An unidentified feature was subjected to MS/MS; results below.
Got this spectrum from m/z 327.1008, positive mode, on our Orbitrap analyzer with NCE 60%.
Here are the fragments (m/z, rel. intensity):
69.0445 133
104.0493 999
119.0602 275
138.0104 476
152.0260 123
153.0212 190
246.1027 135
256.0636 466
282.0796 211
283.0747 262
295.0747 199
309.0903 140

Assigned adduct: [M+H]+. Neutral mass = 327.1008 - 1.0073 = 326.0935 Da.
Formula: C17H15ClN4O, +0.3 ppm, RDBE 12 (one of 37 candidates at 5 ppm).
How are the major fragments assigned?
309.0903 C17H14ClN4+, loss of water (H2O)
295.0747 C16H12ClN4+, loss of CH4O
283.0747 C15H12ClN4+, loss of C2H4O
246.1027 C16H12N3+, loss of CH4ClNO
Cleaved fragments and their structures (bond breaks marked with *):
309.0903 *CCNc1nc(-c2ccccc2)nnc1-c1ccc(Cl)cc1
295.0747 *CNc1nc(-c2ccccc2)nnc1-c1ccc(Cl)cc1
283.0747 *Nc1nc(-c2ccccc2)nnc1-c1ccc(Cl)cc1
So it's Clc1ccc(-c2nnc(-c3ccccc3)nc2NCCO)cc1, which fits C17H15ClN4O.
